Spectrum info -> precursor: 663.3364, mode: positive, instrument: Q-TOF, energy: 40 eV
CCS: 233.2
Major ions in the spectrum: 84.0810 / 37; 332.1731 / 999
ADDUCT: [2M+H]+
NEUTRAL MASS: 331.1644
FORMULA: C16H21N5O3
PRECURSOR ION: C32H43N10O6+
SMILES: CCc1nccn1C1CCCN(C(=O)Cn2ccc(=O)[nH]c2=O)C1
